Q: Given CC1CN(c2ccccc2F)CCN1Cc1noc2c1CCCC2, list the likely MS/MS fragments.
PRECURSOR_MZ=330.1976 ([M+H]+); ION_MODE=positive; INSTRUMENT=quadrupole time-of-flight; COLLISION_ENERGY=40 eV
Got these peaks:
n,MZ,intensity
1,84.081,8
2,122.041,18
3,150.072,67
4,164.088,8
5,177.083,4
6,178.103,3
7,179.118,2
8,192.106,100
9,207.130,77
